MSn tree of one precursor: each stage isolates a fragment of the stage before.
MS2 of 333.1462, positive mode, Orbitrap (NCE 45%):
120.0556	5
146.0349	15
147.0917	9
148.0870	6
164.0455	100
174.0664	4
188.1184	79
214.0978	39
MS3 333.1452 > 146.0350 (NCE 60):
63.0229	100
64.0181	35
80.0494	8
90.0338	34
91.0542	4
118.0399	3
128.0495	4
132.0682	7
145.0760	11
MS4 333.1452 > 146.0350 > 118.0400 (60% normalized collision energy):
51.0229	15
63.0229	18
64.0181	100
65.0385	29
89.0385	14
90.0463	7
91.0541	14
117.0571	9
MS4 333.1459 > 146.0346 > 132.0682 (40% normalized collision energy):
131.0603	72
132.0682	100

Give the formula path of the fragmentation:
C18H17N6O+ -(C11H13N3)-> C7H4N3O+ -(CO)-> C6H4N3+
Question: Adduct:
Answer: [M+H]+
Question: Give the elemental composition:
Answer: C18H16N6O
Question: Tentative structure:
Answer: Cc1cc(C)n(-c2ccc(NC(=O)c3[nH]nc4ncccc34)cc2)n1
